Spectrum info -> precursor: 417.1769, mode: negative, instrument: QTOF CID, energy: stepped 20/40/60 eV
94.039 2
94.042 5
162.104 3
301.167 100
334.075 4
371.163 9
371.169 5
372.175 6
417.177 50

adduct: [M+HCOO]-
candidate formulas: C17H23F3N4O2 (+3.7 ppm), C11H25FN6O7 (+4.9 ppm), C12H30ClN6O3P (-5.0 ppm), C17H21FN8O (-9.5 ppm); 72 CHNOPSFCl formulas within 10 ppm
formula: C17H23F3N4O2
fragments: 371.169 C17H22F3N4O2-; 301.167 C16H21N4O2-
smiles: O=C(C1CCN(c2cnccn2)CC1)N1CCCC(O)(C(F)(F)F)CC1
